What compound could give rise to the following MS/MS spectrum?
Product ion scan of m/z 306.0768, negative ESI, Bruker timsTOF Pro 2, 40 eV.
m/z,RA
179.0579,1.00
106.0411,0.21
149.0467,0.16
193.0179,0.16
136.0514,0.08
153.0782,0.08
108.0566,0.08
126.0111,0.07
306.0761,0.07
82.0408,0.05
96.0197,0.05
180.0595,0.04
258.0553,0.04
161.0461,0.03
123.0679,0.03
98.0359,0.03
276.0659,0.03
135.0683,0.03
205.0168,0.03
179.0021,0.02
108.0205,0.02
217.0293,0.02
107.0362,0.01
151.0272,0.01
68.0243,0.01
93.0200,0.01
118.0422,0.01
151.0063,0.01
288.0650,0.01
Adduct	[M-H]-
Precursor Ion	C13H13ClN5O2-
Formula	C13H14ClN5O2
Name	5-chloro-4-methyl-N-[(2R,3S)-2-(1H-1,2,4-triazol-5-yl)oxolan-3-yl]pyridine-3-carboxamide
Smiles	Cc1c(Cl)cncc1C(=O)NC1CCOC1c1ncn[nH]1
